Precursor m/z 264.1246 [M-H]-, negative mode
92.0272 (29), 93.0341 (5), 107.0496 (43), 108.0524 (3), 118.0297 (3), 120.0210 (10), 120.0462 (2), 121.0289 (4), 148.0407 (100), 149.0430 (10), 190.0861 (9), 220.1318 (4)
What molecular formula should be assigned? C14H19NO4. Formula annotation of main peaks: 220.1318 C13H18NO2-, 190.0861 C11H12NO2-, 148.0407 C8H6NO2-, 121.0289 C7H5O2-, 120.0210 C7H4O2-, 107.0496 C7H7O-, 92.0272 C6H4O-. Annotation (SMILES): COc1ccc(C(=O)NC(C(=O)O)C(C)(C)C)cc1. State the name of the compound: 2-[(4-methoxyphenyl)formamido]-3,3-dimethylbutanoic acid. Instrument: Bruker timsTOF Pro 2. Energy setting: 40 eV. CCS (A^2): 168.8.
